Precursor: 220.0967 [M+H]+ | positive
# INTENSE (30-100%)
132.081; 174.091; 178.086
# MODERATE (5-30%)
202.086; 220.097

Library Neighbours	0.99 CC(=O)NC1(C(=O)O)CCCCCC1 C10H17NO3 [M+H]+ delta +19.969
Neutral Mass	219.0895
Formula	C12H13NO3
Neutral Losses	H2O (water) to 202.086, C2H2O (ketene) to 178.086, CH2O2 (formic acid (or H2O + CO)) to 174.091
Groups	carboxylic acid, amide, benzene ring
Smiles	c12ccccc1CN(C(C)=O)C(C(=O)O)C2
Instrument	Orbitrap ID-X
Collision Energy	NCE 15
